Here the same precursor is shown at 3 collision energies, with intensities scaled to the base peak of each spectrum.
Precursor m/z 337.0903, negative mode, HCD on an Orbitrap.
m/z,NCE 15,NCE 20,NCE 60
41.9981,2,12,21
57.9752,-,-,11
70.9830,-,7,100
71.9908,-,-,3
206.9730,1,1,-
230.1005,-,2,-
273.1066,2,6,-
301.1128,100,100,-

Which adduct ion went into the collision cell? [M+Cl]-. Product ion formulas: 301.1128 C15H17N4OS-, 41.9981 CNO-. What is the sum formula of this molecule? C15H18N4OS. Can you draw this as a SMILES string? Cc1ccc(C)c(C2CCCN2C(=O)Nc2cnns2)c1. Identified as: 2-(2,5-dimethylphenyl)-N-(1,2,3-thiadiazol-5-yl)pyrrolidine-1-carboxamide.
